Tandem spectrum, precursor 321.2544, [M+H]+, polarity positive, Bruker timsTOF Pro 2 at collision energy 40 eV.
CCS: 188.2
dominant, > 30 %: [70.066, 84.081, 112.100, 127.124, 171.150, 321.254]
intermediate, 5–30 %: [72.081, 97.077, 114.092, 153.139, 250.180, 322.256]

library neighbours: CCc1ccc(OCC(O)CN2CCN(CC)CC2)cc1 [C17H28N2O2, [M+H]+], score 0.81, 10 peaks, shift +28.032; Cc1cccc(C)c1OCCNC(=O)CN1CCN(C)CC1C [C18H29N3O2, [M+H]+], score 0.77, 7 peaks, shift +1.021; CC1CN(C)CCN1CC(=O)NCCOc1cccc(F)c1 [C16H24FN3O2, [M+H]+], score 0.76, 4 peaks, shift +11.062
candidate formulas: C12H32N8S (+0.2 ppm), C19H32N2O2 (+2.3 ppm), C18H37ClO2 (-3.4 ppm), C14H33ClN6 (+5.0 ppm), C17H31F3N2 (+10.0 ppm); 10 CHNOPSFCl formulas within 10 ppm
formula: C19H32N2O2
fragments: 171.150 C9H19N2O+; 127.124 C7H15N2+; 112.100 C6H12N2+; 84.081 C5H10N+; 70.066 C4H8N+
rdbe: 5
groups: alcohol; tertiary amine; benzene ring; piperazine
name: 1-(4-tert-butylphenoxy)-3-(4-ethylpiperazin-1-yl)propan-2-ol
smiles: CCN1CCN(CC(O)COc2ccc(C(C)(C)C)cc2)CC1
